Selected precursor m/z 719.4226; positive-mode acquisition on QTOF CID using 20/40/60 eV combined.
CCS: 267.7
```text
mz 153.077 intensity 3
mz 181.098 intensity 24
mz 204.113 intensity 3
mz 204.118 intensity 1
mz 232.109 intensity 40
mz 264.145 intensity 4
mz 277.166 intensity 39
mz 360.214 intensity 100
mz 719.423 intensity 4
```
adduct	[2M+H]+
neutral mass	359.2070
formula	C17H25N7O2
fragments	360.214 C17H26N7O2+, 277.166 C14H21N4O2+, 264.145 C12H18N5O2+, 232.109 C12H14N3O2+, 204.113 C11H14N3O+, 181.098 C9H13N2O2+, 153.077 C6H9N4O+
groups	amide; lactam; pyrazole
smiles	CCN1C(=O)CC(C(=O)NCCn2cnnc2C)C1c1cnn(C)c1C
